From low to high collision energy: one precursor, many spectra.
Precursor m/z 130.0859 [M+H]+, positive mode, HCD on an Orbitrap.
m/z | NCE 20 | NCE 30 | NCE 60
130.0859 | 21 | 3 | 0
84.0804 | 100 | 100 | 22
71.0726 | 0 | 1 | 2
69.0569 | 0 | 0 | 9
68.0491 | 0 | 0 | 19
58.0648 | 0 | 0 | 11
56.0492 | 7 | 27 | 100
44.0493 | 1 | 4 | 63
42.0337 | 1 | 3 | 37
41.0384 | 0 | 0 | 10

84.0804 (C5H10N+) rules the low-energy spectrum, and 56.0492 (C3H6N+) rules the high-energy one.
What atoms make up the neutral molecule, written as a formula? C6H11NO2
What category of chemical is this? Organic acids and derivatives / Carboxylic acids and derivatives
Structural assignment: CN(C)C1(C(=O)O)CC1
Compound: 1-(dimethylamino)cyclopropanecarboxylic acid
